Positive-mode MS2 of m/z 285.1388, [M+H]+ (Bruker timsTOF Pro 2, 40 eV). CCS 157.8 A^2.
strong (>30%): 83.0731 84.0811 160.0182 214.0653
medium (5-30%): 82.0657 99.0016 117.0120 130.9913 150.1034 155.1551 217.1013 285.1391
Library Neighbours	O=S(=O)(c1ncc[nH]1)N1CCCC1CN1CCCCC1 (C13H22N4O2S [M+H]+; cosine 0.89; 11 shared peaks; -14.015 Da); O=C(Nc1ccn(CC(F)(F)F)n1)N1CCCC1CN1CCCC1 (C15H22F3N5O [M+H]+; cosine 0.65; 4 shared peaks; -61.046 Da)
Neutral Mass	284.1307
Formula	C12H20N4O2S
Fragments	214.0653 C8H12N3O2S+; 130.9913 C3H3N2O2S+; 84.0811 C5H10N+; 83.0731 C5H9N+; 82.0657 C5H8N+
Smiles	O=S(=O)(c1ncc[nH]1)N1CCCC1CN1CCCC1
